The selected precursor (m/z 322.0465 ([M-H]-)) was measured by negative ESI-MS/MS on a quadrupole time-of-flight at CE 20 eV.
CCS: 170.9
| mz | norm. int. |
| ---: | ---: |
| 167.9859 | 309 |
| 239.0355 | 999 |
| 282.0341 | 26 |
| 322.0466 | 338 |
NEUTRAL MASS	323.0536
FORMULA	C13H13ClF3NO3
NAME	N-[3-chloro-4-(2,2,2-trifluoroethoxy)phenyl]oxolane-2-carboxamide
SMILES	O=C(Nc1ccc(OCC(F)(F)F)c(Cl)c1)C1CCCO1
